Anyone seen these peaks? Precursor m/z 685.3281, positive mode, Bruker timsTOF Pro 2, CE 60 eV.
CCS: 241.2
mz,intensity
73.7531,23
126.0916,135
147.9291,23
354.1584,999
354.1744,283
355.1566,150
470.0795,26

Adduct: [2M+Na]+
Formula: C18H22FN3O2
Fragments: 354.1584 C18H22FN3NaO2+, 126.0916 C7H12NO+
Groups: amide, benzene ring, piperidine, aryl fluoride
Name: 3-(3-fluorophenyl)-2-methyl-1-[3-(3-methyl-1,2,4-oxadiazol-5-yl)piperidin-1-yl]propan-1-one
Smiles: C(=O)(C(C)Cc1cccc(F)c1)N1CCCC(c2nc(C)no2)C1
